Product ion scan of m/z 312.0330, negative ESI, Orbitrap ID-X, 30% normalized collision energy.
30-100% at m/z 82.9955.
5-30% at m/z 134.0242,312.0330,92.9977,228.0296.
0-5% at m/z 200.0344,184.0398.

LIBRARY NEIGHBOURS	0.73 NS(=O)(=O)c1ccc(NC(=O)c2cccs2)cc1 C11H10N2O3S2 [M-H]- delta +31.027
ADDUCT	[M-H]-
FORMULA	C16H11NO4S
FRAGMENTS	134.0242 C7H4NO2-, 92.9977 C5HO2-, 82.9955 C4H3S-
NAME	3-[(2-thienylcarbonyl)amino]phenyl 2-furoate
SMILES	O=C(Oc1cccc(NC(=O)c2cccs2)c1)c1ccco1
